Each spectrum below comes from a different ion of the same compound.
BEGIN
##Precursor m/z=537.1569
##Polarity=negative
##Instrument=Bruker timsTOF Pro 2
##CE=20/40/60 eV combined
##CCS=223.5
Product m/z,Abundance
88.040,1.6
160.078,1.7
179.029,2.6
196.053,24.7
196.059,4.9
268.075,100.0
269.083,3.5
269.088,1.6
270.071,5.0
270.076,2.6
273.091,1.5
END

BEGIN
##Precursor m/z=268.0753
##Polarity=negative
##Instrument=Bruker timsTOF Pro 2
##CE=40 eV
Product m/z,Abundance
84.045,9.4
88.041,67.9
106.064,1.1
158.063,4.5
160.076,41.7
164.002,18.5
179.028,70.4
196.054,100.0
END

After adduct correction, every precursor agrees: 269.0821 from 537.1569 as [2M-H]-, 269.0826 from 268.0753 as [M-H]-.
formula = C13H16ClNO3
fragments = from the [M-H]- precursor, 196.054 C10H11ClNO-; 179.028 C10H8ClO-; 164.002 C9H5ClO-; 160.076 C10H10NO-; 88.041 C3H6NO2-
smiles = CC(Cc1cccc(Cl)c1)C(=O)NCCC(=O)O
